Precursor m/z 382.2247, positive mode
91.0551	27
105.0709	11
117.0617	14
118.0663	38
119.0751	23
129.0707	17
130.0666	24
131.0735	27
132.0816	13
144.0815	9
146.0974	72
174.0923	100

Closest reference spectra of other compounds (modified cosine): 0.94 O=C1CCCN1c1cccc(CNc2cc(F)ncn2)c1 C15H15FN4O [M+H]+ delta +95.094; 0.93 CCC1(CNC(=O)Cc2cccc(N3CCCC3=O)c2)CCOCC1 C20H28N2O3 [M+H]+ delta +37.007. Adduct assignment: [M+H]+. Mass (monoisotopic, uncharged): 381.2165. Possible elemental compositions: C16H30F3N5S (+0.1 ppm), C21H27N5O2 (+2.5 ppm), C16H28ClN9 (+4.7 ppm), C14H32FN7S2 (+7.8 ppm); 35 CHNOPSFCl formulas within 10 ppm. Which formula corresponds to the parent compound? C21H27N5O2. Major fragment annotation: 174.0923 C11H12NO+; 146.0974 C10H12N+; 131.0735 C9H9N+; 118.0663 C8H8N+; 91.0551 C7H7+. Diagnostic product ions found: 91.0551 = benzyl/tropylium. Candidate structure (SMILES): O=C1CCCN1c1cccc(CNc2cc(N3CCCC(CO)C3)ncn2)c1. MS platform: Bruker timsTOF Pro 2. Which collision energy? 60 eV. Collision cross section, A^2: 196.3.
